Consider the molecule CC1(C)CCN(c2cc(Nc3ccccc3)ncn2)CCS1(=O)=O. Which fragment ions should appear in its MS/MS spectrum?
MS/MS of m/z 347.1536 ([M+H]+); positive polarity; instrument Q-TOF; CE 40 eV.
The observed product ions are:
{"peaks": {"142.066": 42,"143.061": 88,"169.077": 57,"171.088": 274,"185.092": 62,"186.097": 117,"199.099": 999,"212.111": 38,"213.114": 381,"214.122": 433,"215.129": 219,"225.114": 105,"226.124": 84,"227.130": 100,"239.130": 47,"253.146": 176,"267.161": 155,"281.177": 384,"283.192": 309,"347.154": 573}}
